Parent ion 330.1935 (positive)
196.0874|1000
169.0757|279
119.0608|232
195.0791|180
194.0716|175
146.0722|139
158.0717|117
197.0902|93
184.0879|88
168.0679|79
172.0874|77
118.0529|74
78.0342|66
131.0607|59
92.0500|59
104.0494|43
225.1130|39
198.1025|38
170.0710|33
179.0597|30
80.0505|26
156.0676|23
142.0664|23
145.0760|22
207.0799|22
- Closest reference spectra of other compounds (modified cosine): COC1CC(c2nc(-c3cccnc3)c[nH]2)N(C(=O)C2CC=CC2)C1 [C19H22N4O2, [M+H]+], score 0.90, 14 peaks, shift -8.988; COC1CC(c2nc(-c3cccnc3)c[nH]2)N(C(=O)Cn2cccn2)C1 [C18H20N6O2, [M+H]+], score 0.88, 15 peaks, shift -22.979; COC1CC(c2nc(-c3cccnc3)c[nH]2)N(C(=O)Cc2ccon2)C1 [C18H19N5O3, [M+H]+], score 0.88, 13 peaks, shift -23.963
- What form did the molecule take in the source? [M+H]+
- Assigned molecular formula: C17H23N5O2
- Which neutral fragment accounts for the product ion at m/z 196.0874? C5H14N2O2
- Propose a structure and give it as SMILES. COC1CC(c2nc(-c3cccnc3)c[nH]2)N(C(=O)CN(C)C)C1
- MS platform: Bruker timsTOF Pro 2
- Energy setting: 60 eV
- Collision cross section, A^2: 174.7
